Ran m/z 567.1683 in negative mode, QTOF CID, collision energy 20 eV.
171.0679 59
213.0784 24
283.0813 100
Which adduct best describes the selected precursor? [2M-H]-. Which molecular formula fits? C12H11F3N4O. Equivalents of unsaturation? 8. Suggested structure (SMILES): OC(Cn1nnnc1C=Cc1ccccc1)C(F)(F)F.
